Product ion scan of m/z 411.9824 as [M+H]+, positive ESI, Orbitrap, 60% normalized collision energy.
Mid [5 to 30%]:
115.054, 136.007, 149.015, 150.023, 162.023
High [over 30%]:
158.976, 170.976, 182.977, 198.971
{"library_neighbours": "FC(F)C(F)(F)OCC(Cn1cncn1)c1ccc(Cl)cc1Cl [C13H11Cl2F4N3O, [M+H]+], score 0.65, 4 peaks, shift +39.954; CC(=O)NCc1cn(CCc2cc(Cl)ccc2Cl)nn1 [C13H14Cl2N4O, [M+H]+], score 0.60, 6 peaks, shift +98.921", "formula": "C19H13Cl4NO", "groups": "ketone; secondary amine; benzene ring; aryl chloride", "smiles": "O=C1C(=Cc2ccc(Cl)c(Cl)c2)CNCC1=Cc1ccc(Cl)c(Cl)c1"}
